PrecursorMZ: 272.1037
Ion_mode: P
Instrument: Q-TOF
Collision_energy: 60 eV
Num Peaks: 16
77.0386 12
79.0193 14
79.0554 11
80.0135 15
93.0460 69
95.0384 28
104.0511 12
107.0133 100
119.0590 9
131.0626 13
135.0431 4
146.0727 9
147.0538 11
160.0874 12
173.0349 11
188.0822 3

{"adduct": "[M+H]+", "diagnostic_ions": "77.0386 = phenyl", "formula": "C14H13N3O3", "rdbe": "10", "groups": "amide, benzene ring, pyrimidine", "smiles": "Cc1nccc(C(=O)Nc2ccc3c(c2)OCCO3)n1", "name": "N-(2,3-dihydro-1,4-benzodioxin-6-yl)-2-methylpyrimidine-4-carboxamide"}
